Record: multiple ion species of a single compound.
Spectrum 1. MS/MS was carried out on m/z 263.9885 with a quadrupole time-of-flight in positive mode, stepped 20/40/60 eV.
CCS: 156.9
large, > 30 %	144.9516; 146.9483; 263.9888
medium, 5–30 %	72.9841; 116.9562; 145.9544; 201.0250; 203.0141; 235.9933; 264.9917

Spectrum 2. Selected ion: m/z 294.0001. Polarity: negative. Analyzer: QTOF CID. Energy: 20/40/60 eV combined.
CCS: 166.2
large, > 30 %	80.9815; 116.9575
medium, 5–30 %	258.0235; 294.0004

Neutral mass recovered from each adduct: 295.0074 from 263.9885 as [M+H-CH3OH]+; 295.0074 from 294.0001 as [M-H]-.
Question: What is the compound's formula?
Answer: C13H10ClNO3S
Question: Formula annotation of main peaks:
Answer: from the [M-H]- precursor, 258.0235 C13H8NO3S-; 116.9575 C4H2ClS-; 80.9815 C4HS-
Question: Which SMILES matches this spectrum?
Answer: COC(=O)c1cccc(NC(=O)c2ccc(Cl)s2)c1
